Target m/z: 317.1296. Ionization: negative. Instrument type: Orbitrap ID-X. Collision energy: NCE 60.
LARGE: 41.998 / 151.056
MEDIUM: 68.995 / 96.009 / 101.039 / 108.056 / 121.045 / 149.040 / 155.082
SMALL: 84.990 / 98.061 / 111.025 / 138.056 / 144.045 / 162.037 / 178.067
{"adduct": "[M-H]-", "neutral_mass": "318.1380", "candidate_formulas": "C9H23FN4O5S (-1.4 ppm), C13H18N8S (-2.0 ppm), C15H21F3N2S (-2.8 ppm), C17H19FN2O3 (-3.4 ppm); 21 CHNOPSFCl formulas within 5 ppm", "formula": "C17H19FN2O3", "fragments": "155.082 C7H11N2O2-; 121.045 C8H6F-; 101.039 C8H5-; 96.009 C4H2NO2-; 41.998 CNO-", "diagnostic_ions": "41.998 = cyanate", "smiles": "Cc1c(CNC(=O)C2CCN(C)C(=O)C2)oc2ccc(F)cc12"}
